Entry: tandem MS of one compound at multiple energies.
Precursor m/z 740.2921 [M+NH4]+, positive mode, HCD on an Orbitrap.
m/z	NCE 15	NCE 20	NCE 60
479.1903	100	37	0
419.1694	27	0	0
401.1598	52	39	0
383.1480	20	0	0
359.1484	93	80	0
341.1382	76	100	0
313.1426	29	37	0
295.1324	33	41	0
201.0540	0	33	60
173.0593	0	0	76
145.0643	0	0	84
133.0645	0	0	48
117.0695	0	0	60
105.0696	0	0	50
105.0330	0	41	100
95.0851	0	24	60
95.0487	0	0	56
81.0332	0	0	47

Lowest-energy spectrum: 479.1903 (C24H31O10+) on top. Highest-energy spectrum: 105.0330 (C7H5O+) on top.
{"fragments": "479.1903 C24H31O10+; 105.0330 C7H5O+; 95.0487 C6H7O+; 81.0332 C5H5O+", "formula": "C38H42O14", "class": "Organic acids and derivatives > Carboxylic acids and derivatives", "np_class": "Terpenoids / Diterpenoids", "name": "Kansuinine B", "smiles": "c1ccccc1C(=O)OC1C(=C)C(OC(=O)c2ccccc2)C2C(OC(C)=O)C(C)(O)C(O)C2(OC(C)=O)C(=O)C(C)C2OC2C(C)(C)C(=O)C1O", "main_family": "Euphorbiaceae"}
